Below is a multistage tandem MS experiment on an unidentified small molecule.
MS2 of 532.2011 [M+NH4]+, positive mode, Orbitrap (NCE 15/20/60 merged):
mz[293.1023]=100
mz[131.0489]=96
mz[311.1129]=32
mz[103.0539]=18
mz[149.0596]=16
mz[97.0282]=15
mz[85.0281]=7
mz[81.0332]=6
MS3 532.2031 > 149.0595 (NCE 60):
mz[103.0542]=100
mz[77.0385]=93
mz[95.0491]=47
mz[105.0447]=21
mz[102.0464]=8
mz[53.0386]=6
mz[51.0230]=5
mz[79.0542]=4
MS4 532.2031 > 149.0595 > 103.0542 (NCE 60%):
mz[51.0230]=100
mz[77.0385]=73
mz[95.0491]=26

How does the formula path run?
C23H34NO13+ -(C14H25NO11)-> C9H9O2+ -(CH2O2)-> C8H7+
FORMULA	C23H30O13
SMILES	c1ccccc1C=CC(=O)OCC1OC(OC2(CO)OC(CO)C(OC(C)=O)C2O)C(O)C(O)C1O
